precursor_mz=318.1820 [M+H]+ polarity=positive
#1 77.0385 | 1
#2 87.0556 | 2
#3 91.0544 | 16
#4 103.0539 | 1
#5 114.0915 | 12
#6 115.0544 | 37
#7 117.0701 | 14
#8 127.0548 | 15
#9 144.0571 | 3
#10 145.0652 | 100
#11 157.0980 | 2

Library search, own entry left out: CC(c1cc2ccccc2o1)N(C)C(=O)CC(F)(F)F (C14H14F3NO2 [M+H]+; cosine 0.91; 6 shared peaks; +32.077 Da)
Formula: C17H23N3O3
Precursor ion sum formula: C17H24N3O3+
Assigned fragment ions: 145.0652 C10H9O+; 115.0544 C9H7+; 91.0544 C7H7+
SMILES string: c12ccccc1oc(CNC(=O)NCCN1CCOCC1)c2C
Library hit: 3-[(3-methyl-1-benzofuran-2-yl)methyl]-1-[2-(morpholin-4-yl)ethyl]urea
Instrument: Bruker timsTOF Pro 2
Which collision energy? 60 eV
Collision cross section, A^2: 175.6
